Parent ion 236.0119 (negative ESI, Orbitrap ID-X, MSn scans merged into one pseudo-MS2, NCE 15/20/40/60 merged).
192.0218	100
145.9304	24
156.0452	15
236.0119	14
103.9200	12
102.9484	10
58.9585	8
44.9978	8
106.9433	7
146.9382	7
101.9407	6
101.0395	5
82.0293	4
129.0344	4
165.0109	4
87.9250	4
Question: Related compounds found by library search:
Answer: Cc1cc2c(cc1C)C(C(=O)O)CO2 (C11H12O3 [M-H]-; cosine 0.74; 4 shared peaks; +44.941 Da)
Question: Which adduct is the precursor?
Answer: [M-H]-
Question: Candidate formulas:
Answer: C10H8NO4P (+0.3 ppm), C11H8ClNO3 (-0.4 ppm), C9H4FN3O4 (+2.5 ppm), C6H9Cl2N5O (+3.2 ppm), C12H3F4N (-4.2 ppm); 12 CHNOPSFCl formulas within 5 ppm
Question: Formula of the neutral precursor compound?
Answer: C11H8ClNO3
Question: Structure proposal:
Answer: Cc1onc(-c2cccc(Cl)c2)c1C(=O)O
